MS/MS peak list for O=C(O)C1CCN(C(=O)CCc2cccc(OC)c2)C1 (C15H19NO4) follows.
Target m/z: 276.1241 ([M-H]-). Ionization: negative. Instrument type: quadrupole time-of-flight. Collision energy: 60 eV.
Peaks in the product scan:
<mz>93.032 114.056 119.049</mz>
<RelativeIntensity>0.19 1.00 0.19</RelativeIntensity>
